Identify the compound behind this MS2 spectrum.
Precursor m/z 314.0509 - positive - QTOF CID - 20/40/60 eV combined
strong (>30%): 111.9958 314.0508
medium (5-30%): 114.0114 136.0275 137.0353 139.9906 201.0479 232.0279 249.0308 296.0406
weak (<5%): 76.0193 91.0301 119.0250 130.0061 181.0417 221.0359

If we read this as [M+H]+, the neutral should be 314.0509 - 1.0073 = 313.0436 Da.
A 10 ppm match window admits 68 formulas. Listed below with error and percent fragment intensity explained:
C8H7F4N5O4 +0.7 ppm, 100%
C13H10ClF2N3O2 +2.1 ppm, 100%
C11H6F3N5O3 +4.3 ppm, 100%
Equally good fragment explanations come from C13H10ClF2N3O2 and C8H7F4N5O4. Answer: C13H10ClF2N3O2, with +2.1 ppm error and RDBE 9.
The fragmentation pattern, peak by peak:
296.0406 C13H9ClF2N3O+, loss of water (H2O)
249.0308 C11H8ClN3O2+, loss of C2H3F2
137.0353 C6H5N2O2+, loss of C7H6ClF2N
Annotated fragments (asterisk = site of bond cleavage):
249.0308 *Oc1ncccc1NC(=O)c1ccc(Cl)cn1
137.0353 *Oc1ncccc1NC(*)=O
It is 5-chloro-N-[2-(2,2-difluoroethoxy)pyridin-3-yl]pyridine-2-carboxamide, C13H10ClF2N3O2; SMILES string O=C(Nc1cccnc1OCC(F)F)c1ccc(Cl)cn1.
